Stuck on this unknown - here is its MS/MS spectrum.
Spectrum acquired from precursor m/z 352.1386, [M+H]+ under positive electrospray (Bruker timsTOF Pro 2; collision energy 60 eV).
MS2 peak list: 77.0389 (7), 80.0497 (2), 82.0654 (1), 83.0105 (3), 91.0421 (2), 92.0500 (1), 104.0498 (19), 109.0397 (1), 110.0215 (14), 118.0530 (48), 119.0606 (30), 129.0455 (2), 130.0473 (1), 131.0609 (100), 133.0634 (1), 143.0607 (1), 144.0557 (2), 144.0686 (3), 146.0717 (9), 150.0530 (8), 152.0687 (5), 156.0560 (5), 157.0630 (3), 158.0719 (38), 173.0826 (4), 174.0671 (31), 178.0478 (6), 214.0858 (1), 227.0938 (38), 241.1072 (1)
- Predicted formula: C16H16F3N5O
- Putative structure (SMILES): FC(F)(F)CN1CCC(c2nc(Cn3cnc4ccccc43)no2)C1
